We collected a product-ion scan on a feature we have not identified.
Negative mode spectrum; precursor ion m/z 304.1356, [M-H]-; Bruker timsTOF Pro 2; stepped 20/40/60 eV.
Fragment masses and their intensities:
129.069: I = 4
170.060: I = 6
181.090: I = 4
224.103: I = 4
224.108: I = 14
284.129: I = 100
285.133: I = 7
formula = C17H20FNO3
smiles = CCc1ccc2occ(C(=O)NC3(CF)CCOCC3)c2c1
name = 5-ethyl-N-[4-(fluoromethyl)oxan-4-yl]-1-benzofuran-3-carboxamide
